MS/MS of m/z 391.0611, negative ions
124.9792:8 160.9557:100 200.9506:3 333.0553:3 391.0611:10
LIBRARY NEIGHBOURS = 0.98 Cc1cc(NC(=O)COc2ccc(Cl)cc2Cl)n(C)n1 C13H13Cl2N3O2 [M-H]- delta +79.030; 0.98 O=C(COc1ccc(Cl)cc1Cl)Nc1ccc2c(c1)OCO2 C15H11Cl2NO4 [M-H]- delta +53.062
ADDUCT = [M-H]-
NEUTRAL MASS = 392.0694
FORMULA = C19H18Cl2N2O3
PRECURSOR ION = C19H17Cl2N2O3-
FRAGMENTS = 333.0553 C17H15Cl2N2O-, 160.9557 C6H3Cl2O-, 124.9792 C6H2ClO-
GROUPS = amide, lactam, benzene ring, aryl chloride
SMILES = O=C(COc1ccc(Cl)cc1Cl)Nc1cccc(N2CCCCC2=O)c1
INSTRUMENT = Orbitrap ID-X
COLLISION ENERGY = merged NCE 20/30/60
